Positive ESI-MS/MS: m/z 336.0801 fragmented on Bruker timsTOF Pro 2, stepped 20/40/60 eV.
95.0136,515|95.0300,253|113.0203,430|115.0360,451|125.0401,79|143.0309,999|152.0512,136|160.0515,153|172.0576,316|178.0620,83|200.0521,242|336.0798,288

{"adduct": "[M+H]+", "neutral_mass": "335.0718", "formula": "C15H11F2N3O4", "rdbe": "11", "name": "2-(2,4-difluorophenoxy)-N-{[5-(furan-2-yl)-1,2,4-oxadiazol-3-yl]methyl}acetamide", "smiles": "O=C(COc1ccc(F)cc1F)NCc1noc(-c2ccco2)n1"}
